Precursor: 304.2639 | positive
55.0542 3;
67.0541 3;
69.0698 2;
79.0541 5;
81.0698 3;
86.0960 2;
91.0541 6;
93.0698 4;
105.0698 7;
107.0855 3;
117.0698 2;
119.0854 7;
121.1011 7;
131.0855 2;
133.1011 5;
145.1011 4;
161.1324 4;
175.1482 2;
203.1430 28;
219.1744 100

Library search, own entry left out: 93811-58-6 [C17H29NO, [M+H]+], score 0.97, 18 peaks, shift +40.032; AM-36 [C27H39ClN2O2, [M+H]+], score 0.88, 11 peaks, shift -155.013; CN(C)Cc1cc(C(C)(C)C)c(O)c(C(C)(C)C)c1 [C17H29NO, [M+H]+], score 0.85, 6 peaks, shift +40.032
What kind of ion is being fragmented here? [M+H]+
Candidate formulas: C20H33NO (+1.3 ppm), C17H34FNO2 (-2.4 ppm)
State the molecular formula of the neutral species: C20H33NO
Which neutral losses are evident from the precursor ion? C5H11N (piperidine) to 219.1744
Can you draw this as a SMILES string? CC(C)(C)c1cc(CN2CCCCC2)cc(C(C)(C)C)c1O
Instrument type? Orbitrap ID-X, MSn scans merged into one pseudo-MS2
Collision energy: stepped or merged NCE 20/30/40/60
